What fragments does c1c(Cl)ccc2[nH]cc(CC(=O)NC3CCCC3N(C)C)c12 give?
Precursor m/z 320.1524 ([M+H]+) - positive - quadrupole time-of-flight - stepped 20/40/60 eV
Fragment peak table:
+++ > 30 %: 164.0272 [C9H7ClN+]	275.0954 [C15H16ClN2O+]	320.1525 [C17H23ClN3O+]
++ 5–30 %: 84.0812 [C5H10N+]	128.0503 [C9H6N+]	209.0484 [C10H10ClN2O+]
+ ≤ 5 %: 112.1127 [C7H14N+]	129.0574 [C9H7N+]	192.0221 [C10H7ClNO+]
CCS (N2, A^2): 174.4
